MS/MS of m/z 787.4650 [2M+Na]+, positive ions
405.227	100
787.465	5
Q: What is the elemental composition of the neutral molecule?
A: C22H30N4O2
Q: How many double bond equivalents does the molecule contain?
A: 10
Q: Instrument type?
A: Bruker timsTOF Pro 2
Q: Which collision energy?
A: stepped 20/40/60 eV
Q: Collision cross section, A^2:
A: 290.0
